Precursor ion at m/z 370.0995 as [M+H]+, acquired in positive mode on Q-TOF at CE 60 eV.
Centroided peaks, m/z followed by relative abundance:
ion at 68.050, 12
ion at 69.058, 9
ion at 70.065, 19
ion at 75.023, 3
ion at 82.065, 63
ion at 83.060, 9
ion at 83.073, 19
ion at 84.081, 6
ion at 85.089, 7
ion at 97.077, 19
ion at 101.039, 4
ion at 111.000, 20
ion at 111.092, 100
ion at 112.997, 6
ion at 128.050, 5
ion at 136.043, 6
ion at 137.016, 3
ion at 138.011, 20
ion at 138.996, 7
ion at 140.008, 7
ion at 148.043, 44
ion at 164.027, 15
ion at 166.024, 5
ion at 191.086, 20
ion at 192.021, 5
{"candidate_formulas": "C14H19N5O3S2 (-1.9 ppm), C16H20ClN3O3S (+2.3 ppm), C9H20ClF3N5O3P (-6.0 ppm), C11H17F6N3O2S (-6.3 ppm), C20H20NO2PS (-8.2 ppm); 127 CHNOPSFCl formulas within 10 ppm", "formula": "C16H20ClN3O3S", "fragments": "148.043 C5H10NO2S+, 111.092 C6H11N2+, 82.065 C5H8N+", "groups": "tertiary amine; sulfonamide; benzene ring; aryl chloride", "smiles": "c1(Cl)ccc(-c2cc(CN3CCCN(S(C)(=O)=O)CC3)on2)cc1"}
